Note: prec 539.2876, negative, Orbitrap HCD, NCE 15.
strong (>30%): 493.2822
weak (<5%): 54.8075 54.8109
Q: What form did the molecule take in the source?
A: [M+HCOO]-
Q: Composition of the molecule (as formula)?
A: C28H38N4O4
Q: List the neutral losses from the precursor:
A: CH2O2 (formic acid from the adduct) to 493.2822
Q: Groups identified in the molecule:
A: ester, amide, aniline nitrogen, benzene ring, piperidine, piperazine
Q: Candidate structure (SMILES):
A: CCOC(=O)c1c(C)[nH]c(C(=O)N2CCC(C(C)C(=O)N3CCN(c4ccccc4)CC3)CC2)c1C
